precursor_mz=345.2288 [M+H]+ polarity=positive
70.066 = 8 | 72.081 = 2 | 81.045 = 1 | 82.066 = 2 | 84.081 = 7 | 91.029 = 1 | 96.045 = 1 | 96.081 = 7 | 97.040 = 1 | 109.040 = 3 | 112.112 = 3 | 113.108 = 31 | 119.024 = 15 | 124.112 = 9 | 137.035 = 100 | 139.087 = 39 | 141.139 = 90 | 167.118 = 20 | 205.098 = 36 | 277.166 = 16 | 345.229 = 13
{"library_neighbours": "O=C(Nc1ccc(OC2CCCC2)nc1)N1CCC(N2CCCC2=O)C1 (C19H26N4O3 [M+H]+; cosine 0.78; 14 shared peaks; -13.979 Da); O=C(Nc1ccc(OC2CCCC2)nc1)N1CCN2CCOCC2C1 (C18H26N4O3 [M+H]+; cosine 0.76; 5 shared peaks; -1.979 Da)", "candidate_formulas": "C19H28N4O2 (+0.9 ppm), C12H28N10S (-1.1 ppm), C16H29FN4O3 (-2.5 ppm), C12H25FN10O (+5.3 ppm), C14H26F2N8 (-9.7 ppm); 23 CHNOPSFCl formulas within 10 ppm", "formula": "C19H28N4O2", "precursor_ion": "C19H29N4O2+", "fragments": "205.098 C11H13N2O2+; 141.139 C8H17N2+; 139.087 C7H11N2O+; 137.035 C6H5N2O2+; 113.108 C6H13N2+", "smiles": "O=C(Nc1ccc(OC2CCCC2)nc1)N1CCC(N2CCCC2)C1", "name": "N-[6-(cyclopentyloxy)pyridin-3-yl]-[1,3'-bipyrrolidine]-1'-carboxamide", "instrument": "Bruker timsTOF Pro 2", "collision_energy": "stepped 20/40/60 eV", "ccs": "195.7"}
